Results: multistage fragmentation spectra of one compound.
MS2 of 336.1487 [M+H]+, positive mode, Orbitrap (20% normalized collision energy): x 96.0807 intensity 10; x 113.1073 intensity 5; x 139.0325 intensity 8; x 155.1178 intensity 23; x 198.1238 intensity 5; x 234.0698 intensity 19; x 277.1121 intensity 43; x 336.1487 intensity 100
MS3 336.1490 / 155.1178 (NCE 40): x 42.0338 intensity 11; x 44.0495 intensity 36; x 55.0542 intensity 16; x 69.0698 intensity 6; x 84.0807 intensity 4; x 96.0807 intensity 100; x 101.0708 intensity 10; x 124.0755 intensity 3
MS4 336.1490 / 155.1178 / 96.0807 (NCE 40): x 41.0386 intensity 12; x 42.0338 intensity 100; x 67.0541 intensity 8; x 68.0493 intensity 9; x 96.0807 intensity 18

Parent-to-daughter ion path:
C15H22N5O2S+, minus C7H7N3OS gives C8H15N2O+, minus C2H5NO gives C6H10N+
Q: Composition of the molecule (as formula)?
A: C15H21N5O2S
Q: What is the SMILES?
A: CNC(=O)CN1CCC(NC(=O)c2sc3nccn3c2C)CC1
